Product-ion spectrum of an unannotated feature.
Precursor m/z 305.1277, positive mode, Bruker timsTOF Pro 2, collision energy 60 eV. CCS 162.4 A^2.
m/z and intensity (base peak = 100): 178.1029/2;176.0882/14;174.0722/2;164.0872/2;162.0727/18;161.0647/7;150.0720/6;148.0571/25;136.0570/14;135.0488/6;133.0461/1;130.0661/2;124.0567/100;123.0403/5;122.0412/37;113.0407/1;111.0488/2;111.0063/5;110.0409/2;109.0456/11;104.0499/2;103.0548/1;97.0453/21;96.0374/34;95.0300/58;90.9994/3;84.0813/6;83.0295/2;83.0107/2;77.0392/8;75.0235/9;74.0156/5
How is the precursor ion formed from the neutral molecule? [M+H]+. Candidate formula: C14H16F4N2O. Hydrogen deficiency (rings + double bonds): 6. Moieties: amide, aniline nitrogen, benzene ring, pyrrolidine, trifluoromethyl, aryl fluoride. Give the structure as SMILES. O=C(CC(F)(F)F)NCC1CCN(c2ccc(F)cc2)C1. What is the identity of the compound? 3,3,3-trifluoro-N-{[1-(4-fluorophenyl)pyrrolidin-3-yl]methyl}propanamide.
